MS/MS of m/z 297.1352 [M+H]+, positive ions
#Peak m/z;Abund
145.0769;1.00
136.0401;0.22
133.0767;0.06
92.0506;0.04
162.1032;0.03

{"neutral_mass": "296.1273", "formula": "C16H16N4O2", "fragments": "145.0769 C9H9N2+, 136.0401 C7H6NO2+, 133.0767 C8H9N2+, 92.0506 C6H6N+", "smiles": "N(CCc1nc2ccccc2[nH]1)C(=O)c1ccc(C)[nH]c1=O", "instrument": "Bruker timsTOF Pro 2", "collision_energy": "40 eV", "ccs": "171.4"}
